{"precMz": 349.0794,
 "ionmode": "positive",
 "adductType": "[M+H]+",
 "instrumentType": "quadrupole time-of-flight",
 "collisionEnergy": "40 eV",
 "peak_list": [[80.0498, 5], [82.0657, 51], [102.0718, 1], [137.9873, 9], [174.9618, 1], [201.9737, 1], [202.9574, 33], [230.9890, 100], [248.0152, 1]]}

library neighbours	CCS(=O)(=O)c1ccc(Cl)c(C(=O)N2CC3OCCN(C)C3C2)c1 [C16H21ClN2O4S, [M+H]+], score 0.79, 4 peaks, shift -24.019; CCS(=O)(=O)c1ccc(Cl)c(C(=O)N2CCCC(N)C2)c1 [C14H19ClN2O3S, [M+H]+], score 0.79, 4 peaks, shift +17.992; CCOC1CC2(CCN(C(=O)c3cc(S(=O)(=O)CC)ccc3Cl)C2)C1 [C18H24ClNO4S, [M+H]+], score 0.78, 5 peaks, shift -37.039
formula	C14H18ClFN2O3S
fragments	230.9890 C9H8ClO3S+; 202.9574 C7H4ClO3S+; 82.0657 C5H8N+; 80.0498 C5H6N+
groups	amide; sulfone; secondary amine; benzene ring; piperidine; aryl chloride
smiles	c1cc(S(=O)(=O)CC)cc(C(=O)NC2CCNCC2F)c1Cl
